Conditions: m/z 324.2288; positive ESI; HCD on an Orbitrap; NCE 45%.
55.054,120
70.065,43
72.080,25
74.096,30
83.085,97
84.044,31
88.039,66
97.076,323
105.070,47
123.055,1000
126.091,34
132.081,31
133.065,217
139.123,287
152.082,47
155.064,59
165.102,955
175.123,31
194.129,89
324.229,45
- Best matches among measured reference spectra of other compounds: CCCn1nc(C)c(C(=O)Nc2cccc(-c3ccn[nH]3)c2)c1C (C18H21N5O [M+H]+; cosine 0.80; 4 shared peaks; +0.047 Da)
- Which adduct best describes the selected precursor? [M+H]+
- Possible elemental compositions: C10H29N9OS (-0.2 ppm), C14H30FN3O4 (-1.6 ppm), C17H29N3O3 (+2.0 ppm), C15H31F2N3S (+2.6 ppm); 7 CHNOPSFCl formulas within 5 ppm
- Formula: C17H29N3O3
- Predicted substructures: ester, amide, methoxy, pyrazole
- Structure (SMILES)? CCCn1nc(C)c(C(=O)NCC(CC)(CC)C(=O)OC)c1C
